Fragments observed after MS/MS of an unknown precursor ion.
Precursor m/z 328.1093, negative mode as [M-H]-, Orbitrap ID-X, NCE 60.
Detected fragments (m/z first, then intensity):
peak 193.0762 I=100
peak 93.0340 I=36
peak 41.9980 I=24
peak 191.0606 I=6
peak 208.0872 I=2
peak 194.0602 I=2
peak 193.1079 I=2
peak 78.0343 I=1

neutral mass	329.1164
diagnostic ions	41.9980 = cyanate
formula	C20H15N3O2
smiles	c1cc(O)ccc1C(=O)NNc1c2ccccc2nc2ccccc12
